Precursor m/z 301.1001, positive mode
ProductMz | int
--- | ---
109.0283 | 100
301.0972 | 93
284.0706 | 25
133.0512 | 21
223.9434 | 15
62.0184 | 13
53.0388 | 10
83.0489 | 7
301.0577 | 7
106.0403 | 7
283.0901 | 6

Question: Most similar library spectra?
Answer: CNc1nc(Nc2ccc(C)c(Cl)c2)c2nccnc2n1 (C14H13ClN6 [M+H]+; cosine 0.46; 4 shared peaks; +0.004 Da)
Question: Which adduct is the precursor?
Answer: [M+H]+
Question: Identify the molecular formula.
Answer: C16H16N2O2S
Question: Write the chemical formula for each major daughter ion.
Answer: 283.0901 C16H15N2OS+, 109.0283 C6H5O2+, 83.0489 C5H7O+, 53.0388 C4H5+
Question: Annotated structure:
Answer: Cc1ccc(C(=O)Nc2sc3c(c2C#N)CCC(C)C3)o1
Question: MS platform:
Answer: Orbitrap ID-X
Question: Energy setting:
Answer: merged NCE 20/45/60
